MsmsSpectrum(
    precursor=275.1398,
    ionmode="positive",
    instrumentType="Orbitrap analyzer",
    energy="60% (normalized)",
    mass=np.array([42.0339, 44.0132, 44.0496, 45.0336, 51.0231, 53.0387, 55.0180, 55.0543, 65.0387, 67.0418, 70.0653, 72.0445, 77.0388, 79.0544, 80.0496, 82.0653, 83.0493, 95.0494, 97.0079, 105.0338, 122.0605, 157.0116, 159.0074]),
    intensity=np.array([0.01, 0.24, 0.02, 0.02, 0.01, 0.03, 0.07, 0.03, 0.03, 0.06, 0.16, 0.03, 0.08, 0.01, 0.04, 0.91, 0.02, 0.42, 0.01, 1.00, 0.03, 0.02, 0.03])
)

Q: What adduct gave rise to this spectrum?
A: [M+H]+
Q: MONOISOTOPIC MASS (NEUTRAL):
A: 274.1317
Q: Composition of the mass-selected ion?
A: C15H19N2O3+
Q: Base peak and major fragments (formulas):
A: 105.0338 C7H5O+, 95.0494 C6H7O+, 82.0653 C5H8N+, 77.0388 C6H5+, 70.0653 C4H8N+, 67.0418 C4H5N+, 55.0180 C3H3O+, 44.0132 CH2NO+
Q: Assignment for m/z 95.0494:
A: C6H7O+
Q: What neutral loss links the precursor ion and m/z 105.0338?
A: C8H14N2O2
Q: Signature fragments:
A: 105.0338 = benzoyl; 77.0388 = phenyl
Q: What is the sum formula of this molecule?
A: C15H18N2O3
Q: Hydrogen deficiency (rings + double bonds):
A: 8
Q: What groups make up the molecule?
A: amide, lactam, benzene ring, piperidine
Q: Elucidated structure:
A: CC1OC2(CCN(C(=O)c3ccccc3)CC2)NC1=O
